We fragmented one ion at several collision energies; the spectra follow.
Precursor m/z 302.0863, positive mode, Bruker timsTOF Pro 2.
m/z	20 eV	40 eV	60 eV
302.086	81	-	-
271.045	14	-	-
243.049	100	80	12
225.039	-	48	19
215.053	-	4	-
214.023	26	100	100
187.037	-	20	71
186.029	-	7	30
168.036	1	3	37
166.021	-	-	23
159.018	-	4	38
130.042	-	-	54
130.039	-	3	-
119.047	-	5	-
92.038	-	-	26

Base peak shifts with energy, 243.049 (C9H6F3N4O+) first, then 214.023 (C8H3F3N3O+) at the top of the ramp.
{"adduct": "[M+H]+", "formula": "C11H10F3N5O2", "smiles": "CNC(=O)CNC(=O)c1nc(C(F)(F)F)n2ccncc12"}
